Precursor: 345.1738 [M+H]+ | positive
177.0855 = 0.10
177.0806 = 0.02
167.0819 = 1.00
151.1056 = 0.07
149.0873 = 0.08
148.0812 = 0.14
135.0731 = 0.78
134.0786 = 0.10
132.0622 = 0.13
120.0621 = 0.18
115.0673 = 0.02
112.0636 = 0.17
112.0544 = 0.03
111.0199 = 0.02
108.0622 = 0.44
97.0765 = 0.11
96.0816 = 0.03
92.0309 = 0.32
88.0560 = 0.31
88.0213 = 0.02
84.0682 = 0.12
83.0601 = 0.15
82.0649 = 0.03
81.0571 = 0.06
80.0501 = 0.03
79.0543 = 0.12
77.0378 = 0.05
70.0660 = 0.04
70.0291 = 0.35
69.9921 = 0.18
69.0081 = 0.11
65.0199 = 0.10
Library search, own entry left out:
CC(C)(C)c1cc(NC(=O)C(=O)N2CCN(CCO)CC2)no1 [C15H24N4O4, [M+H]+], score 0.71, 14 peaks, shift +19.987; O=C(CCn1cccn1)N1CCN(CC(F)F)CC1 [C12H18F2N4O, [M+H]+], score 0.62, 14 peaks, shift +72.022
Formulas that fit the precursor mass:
C15H22F2N4O3 (+1.5 ppm), C13H19F3N8 (-5.7 ppm), C14H30Cl2N2O3 (+9.2 ppm); 52 CHNOPSFCl formulas within 10 ppm
Chemical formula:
C15H22F2N4O3
Looking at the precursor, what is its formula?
C15H23F2N4O3+
Major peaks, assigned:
167.0819 C8H11N2O2+; 135.0731 C5H9F2N2+; 108.0622 C4H8F2N+; 92.0309 C3H4F2N+; 70.0291 C3H4NO+
Which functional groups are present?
amide; tertiary amine; piperazine
Give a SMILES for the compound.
CC(C)(C)c1cc(NC(=O)C(=O)N2CCN(CC(F)F)CC2)no1
Which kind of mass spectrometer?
Bruker timsTOF Pro 2
CE:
60 eV
Collision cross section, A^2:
176.5
